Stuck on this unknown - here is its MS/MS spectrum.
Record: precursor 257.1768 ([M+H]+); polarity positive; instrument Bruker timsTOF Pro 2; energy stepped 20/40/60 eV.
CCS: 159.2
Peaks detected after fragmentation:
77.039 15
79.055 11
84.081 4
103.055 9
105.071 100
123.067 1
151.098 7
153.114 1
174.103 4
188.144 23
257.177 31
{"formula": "C15H20N4", "rdbe": "8", "smiles": "Cc1ccccc1CN1CCCCC1c1nc[nH]n1", "name": "1-[(2-methylphenyl)methyl]-2-(1H-1,2,4-triazol-3-yl)piperidine"}
